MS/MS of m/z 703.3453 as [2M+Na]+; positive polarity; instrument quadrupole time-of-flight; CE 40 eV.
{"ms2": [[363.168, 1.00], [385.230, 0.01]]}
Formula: C20H24N2O3
